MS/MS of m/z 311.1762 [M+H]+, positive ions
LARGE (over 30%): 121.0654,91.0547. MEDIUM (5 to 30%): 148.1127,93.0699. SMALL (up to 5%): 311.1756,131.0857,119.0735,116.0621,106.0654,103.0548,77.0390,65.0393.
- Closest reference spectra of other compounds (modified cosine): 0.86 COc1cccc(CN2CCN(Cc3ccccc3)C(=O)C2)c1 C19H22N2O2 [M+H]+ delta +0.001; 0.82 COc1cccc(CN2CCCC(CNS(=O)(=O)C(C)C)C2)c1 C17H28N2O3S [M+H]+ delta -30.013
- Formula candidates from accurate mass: C19H22N2O2 (+2.6 ppm), C11H26N4O4S (+4.7 ppm), C15H28ClFO3 (-7.0 ppm), C16H26N2O2S (-8.3 ppm), C13H27ClN2O4 (+9.6 ppm); 25 CHNOPSFCl formulas within 10 ppm
- Deduce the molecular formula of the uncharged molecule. C19H22N2O2
- Precursor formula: C19H23N2O2+
- Which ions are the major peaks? 148.1127 C10H14N+, 131.0857 C10H11+, 121.0654 C8H9O+, 93.0699 C7H9+, 91.0547 C7H7+
- Annotation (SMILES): COc1ccccc1CNC(=O)NCC1(c2ccccc2)CC1
- MS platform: Bruker timsTOF Pro 2
- CE: stepped 20/40/60 eV
- Collision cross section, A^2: 169.1
